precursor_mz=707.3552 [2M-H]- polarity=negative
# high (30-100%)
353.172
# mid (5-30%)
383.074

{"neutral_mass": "354.1804", "formula": "C18H22N6O2", "precursor_ion": "C36H43N12O4-", "rdbe": "11", "instrument": "Bruker timsTOF Pro 2", "collision_energy": "20 eV", "ccs": "253.1"}
